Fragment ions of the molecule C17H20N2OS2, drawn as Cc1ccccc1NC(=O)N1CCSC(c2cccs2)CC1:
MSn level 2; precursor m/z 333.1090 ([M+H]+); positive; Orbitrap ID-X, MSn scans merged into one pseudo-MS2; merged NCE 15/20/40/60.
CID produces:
44.0495		0.03 (C2H6N+)
44.9794		0.09 (CHS+)
59.9901		0.04
61.0106		0.48 (C2H5S+)
77.0384		0.07 (C6H5+)
79.0542		0.16 (C6H7+)
88.0215		0.08 (C3H6NS+)
90.0370		1.00 (C3H8NS+)
91.0541		0.14 (C7H7+)
95.0490		0.06
105.0446		0.02 (C6H5N2+)
106.0650		0.04 (C7H8N+)
116.0162		0.10 (C4H6NOS+)
123.0262		0.49 (C7H7S+)
134.0600		0.06 (C8H8NO+)
163.0864		0.03 (C9H11N2O+)
200.0559		0.06 (C9H14NS2+)
223.0898		1.00 (C11H15N2OS+)
226.0355		0.03 (C10H12NOS2+)
333.1090		0.20 (C17H21N2OS2+)
